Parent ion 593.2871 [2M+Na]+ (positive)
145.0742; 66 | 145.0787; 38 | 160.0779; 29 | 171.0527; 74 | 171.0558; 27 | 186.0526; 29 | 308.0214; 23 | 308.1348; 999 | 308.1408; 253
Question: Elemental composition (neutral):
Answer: C16H19N3O2
Question: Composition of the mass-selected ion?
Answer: C32H38N6NaO4+
Question: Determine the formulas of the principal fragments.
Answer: 171.0527 C8H8N2NaO+; 145.0742 C7H10N2Na+
Question: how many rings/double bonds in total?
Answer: 9
Question: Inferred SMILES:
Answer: COc1cccc(CNC(=O)NC(C)c2ccccn2)c1
Question: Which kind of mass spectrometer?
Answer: Bruker timsTOF Pro 2
Question: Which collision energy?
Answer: stepped 20/40 eV
Question: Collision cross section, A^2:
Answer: 237.0
